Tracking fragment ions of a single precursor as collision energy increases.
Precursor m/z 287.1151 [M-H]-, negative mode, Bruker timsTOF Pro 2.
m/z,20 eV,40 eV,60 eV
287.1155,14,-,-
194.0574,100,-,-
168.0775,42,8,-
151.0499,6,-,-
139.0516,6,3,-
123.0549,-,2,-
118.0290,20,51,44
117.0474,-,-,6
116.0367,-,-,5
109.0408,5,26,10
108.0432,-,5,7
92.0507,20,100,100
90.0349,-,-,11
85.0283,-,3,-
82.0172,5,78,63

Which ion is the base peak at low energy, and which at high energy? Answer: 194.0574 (C8H8N3O3-) and 92.0507 (C6H6N-), respectively.
formula	C14H16N4O3
smiles	O=C(Cc1ccncc1)NC1COCC1Oc1cn[nH]c1
